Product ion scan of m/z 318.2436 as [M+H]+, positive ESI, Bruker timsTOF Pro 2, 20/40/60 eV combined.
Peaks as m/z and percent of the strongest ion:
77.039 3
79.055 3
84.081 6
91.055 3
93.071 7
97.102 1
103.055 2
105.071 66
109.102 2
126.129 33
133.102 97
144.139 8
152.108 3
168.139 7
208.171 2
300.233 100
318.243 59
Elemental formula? C20H31NO2. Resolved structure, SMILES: CCCC1(O)CCN(C(=O)CC(C)(C)c2ccc(C)cc2)CC1. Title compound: 1-(4-hydroxy-4-propylpiperidin-1-yl)-3-methyl-3-(4-methylphenyl)butan-1-one.
